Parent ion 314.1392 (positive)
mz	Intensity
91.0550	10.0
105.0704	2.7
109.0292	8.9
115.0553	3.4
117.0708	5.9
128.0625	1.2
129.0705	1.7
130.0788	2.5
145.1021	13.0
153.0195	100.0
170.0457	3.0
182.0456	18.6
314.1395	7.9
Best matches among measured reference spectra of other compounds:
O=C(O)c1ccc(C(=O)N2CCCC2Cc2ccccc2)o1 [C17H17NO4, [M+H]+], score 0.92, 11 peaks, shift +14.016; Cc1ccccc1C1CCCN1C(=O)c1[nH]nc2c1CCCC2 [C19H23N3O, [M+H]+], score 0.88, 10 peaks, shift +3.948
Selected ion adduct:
[M+H]+
Possible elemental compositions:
C11H19N7O2S (-0.5 ppm), C11H25ClN3O3P (-0.9 ppm), C18H19NO4 (+1.6 ppm), C13H20ClN5O2 (+4.4 ppm), C16H16FN5O (-6.3 ppm); 37 CHNOPSFCl formulas within 10 ppm
MolecularFormula:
C18H19NO4
Assign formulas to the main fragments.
182.0456 C8H8NO4+, 153.0195 C7H5O4+, 145.1021 C11H13+, 117.0708 C9H9+, 115.0553 C9H7+, 109.0292 C6H5O2+, 91.0550 C7H7+
Any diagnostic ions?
91.0550 = benzyl/tropylium
Assigned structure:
o1c(C(=O)O)cc(C)c1C(=O)NCC(c1ccccc1)C1CC1
Instrument:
Bruker timsTOF Pro 2
CE:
stepped 20/40/60 eV
Collision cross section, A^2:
176.1
